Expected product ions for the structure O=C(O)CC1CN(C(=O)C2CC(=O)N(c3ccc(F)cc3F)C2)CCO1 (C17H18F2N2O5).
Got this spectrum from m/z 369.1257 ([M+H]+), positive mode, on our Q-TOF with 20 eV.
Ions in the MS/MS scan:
110.060	3
128.071	33
142.047	57
146.083	5
196.058	5
200.092	17
228.087	77
309.105	22
351.116	27
369.127	100
Ion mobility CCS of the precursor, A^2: 181.9
